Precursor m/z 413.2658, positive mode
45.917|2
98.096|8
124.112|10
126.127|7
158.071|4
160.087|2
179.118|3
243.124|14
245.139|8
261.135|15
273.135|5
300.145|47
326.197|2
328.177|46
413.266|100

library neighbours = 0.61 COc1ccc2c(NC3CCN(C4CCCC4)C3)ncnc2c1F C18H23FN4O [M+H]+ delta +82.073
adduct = [M+H]+
candidate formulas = C22H32N6O2 (-0.4 ppm), C22H40N2OS2 (+0.8 ppm), C14H34ClFN10O (-1.1 ppm), C19H41FN2O2S2 (-2.0 ppm); 31 CHNOPSFCl formulas within 5 ppm
formula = C22H32N6O2
neutral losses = C5H11N (piperidine) to 328.177
smiles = Cc1cc(C)c2c(N3CCOCC3)nc(C(=O)NCCCN3CCCCC3)nc2n1
instrument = Orbitrap ID-X
collision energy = NCE 20/45/60 merged
